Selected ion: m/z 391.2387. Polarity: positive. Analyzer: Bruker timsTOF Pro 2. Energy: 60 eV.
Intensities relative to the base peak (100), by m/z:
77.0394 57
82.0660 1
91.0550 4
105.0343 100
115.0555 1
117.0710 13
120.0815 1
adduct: [M+H]+
formula: C25H30N2O2
fragments: 117.0710 C9H9+, 105.0343 C7H5O+, 91.0550 C7H7+, 77.0394 C6H5+
groups: amide; benzene ring; piperidine; pyrrolidine
smiles: CC1(C)CC(c2ccccc2)CN1C(=O)C1CCN(C(=O)c2ccccc2)CC1
